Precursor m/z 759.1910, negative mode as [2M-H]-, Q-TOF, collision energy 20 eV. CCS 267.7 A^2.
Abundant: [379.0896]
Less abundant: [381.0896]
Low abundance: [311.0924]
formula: C16H20N4O3S2
